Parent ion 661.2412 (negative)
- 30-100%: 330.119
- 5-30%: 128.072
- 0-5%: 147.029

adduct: [2M-H]-
formula: C18H21NO3S
fragments: 128.072 C6H10NO2-
name: 1-[4-(1-benzothiophen-3-yl)butanoyl]piperidine-4-carboxylic acid
smiles: O=C(O)C1CCN(C(=O)CCCc2csc3ccccc23)CC1
instrument: Bruker timsTOF Pro 2
collision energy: stepped 20/40/60 eV
ccs: 257.2
